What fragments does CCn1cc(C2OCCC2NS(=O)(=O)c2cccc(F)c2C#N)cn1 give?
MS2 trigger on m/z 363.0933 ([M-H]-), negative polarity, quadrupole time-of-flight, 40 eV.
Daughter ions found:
S [over 30%]: 120.026, 135.037. M [5 to 30%]: 95.062, 136.020, 149.053, 173.051, 216.059, 299.133.
CCS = 178.4
